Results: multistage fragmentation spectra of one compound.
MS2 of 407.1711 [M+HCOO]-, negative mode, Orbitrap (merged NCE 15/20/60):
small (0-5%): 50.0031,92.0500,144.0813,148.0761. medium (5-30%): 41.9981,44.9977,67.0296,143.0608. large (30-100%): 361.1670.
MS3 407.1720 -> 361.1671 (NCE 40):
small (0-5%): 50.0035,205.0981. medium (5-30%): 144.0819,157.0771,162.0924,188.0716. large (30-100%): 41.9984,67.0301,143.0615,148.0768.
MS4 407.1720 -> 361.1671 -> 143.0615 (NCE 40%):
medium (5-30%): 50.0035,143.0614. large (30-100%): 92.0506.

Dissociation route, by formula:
C22H23N4O4- -(CH2O2)-> C21H21N4O2- -(C12H14N2O2)-> C9H7N2-
1. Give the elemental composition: C21H22N4O2
2. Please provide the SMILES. Cc1cc(C)cc(C(=O)NCC(=O)NCc2ccccc2-n2ccnc2)c1
